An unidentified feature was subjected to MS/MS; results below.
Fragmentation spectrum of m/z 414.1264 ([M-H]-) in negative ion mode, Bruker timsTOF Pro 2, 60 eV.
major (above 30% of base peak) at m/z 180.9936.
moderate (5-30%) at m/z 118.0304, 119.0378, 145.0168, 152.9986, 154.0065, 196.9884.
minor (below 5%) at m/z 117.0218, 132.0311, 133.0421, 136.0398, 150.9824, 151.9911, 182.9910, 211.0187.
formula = C18H26ClN3O4S
groups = lactam, tertiary amine, sulfonamide, benzene ring, piperidine, aryl chloride
smiles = CCCCN1CCCCC1CNS(=O)(=O)c1cc2c(cc1Cl)NC(=O)CO2
